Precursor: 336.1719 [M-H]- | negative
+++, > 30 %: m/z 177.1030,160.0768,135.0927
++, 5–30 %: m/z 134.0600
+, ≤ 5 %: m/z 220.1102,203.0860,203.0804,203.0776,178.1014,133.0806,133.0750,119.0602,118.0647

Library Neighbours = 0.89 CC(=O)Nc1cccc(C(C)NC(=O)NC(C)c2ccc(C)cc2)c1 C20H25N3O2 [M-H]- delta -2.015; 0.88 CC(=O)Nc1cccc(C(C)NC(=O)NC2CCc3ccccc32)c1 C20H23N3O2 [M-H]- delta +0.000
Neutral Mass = 337.1790
Candidate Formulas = C20H23N3O2 (+0.4 ppm), C13H23N9S (-1.6 ppm), C15H24ClN7 (+3.0 ppm), C19H28ClNO2 (-5.0 ppm); 29 CHNOPSFCl formulas within 10 ppm
Formula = C20H23N3O2
Precursor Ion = C20H22N3O2-
Smiles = c1cc(NC(C)=O)cc(C(C)NC(=O)NC2Cc3ccccc3C2)c1
Instrument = Bruker timsTOF Pro 2
Collision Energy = 40 eV
Ccs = 182.5
